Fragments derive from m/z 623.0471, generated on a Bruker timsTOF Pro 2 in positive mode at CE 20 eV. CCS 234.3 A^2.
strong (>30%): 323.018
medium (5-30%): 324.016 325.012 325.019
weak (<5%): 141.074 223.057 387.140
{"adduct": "[2M+Na]+", "neutral_mass": "300.0277", "formula": "C13H8ClF3N2O"}
